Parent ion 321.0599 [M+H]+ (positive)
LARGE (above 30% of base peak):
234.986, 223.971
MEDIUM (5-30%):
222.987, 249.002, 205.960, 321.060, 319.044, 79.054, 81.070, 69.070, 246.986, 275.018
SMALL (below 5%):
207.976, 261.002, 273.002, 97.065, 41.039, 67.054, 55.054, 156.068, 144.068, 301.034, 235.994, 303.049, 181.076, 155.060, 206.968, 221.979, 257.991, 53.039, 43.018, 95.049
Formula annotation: C15H17BrN2O. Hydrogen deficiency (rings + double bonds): 8. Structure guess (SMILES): OCC1CCN(c2ccc3ccc(Br)cc3n2)CC1. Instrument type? Orbitrap ID-X. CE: 60% (normalized).
